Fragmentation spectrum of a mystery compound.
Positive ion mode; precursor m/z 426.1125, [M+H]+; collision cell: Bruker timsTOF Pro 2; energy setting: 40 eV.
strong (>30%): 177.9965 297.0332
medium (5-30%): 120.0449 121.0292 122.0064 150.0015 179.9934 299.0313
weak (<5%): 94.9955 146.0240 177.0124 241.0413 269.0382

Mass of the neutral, [M+H]+ basis: 426.1125 - 1.0073 = 425.1052 Da
226 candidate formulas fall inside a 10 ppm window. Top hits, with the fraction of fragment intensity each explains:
C14H19N9O3S2 0.0 ppm, 97%
C12H19ClF2N9O2P -0.9 ppm, 99%
C20H25FNO2PS2 +0.9 ppm, 99%
C12H21FN7O5PS +1.3 ppm, 100%
C21H19N3O5S +1.6 ppm, 97%
Both C21H19N3O5S and C12H21FN7O5PS annotate the same product ions, yet the formula is C21H19N3O5S (+1.6 ppm, RDBE 14).
With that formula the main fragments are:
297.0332 C15H9N2O3S+, loss of C6H11NO2
177.9965 C8H4NO2S+, loss of C13H16N2O3
150.0015 C7H4NOS+, loss of C14H16N2O4
146.0240 C8H4NO2+, loss of C13H16N2O3S
122.0064 C6H4NS+, loss of C15H16N2O5
121.0292 C7H5O2+, loss of C14H15N3O3S
120.0449 C7H6NO+, loss of C14H14N2O4S
Match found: C21H19N3O5S / O=C(Nc1ccc(C(=O)N2CCC(C(=O)O)CC2)cc1)c1ncoc1-c1cccs1
